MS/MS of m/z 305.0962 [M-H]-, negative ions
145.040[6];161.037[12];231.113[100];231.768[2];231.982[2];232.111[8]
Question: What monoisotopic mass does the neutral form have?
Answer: 306.1038
Question: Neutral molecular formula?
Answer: C15H18N2O3S
Question: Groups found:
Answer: carboxylic acid; thioether; benzene ring; pyrimidine
Question: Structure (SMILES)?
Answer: CC(C)CCn1c(SCC(=O)O)nc2ccccc2c1=O
Question: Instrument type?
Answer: Bruker timsTOF Pro 2
Question: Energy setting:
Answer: 20/40/60 eV combined
Question: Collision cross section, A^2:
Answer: 255.8
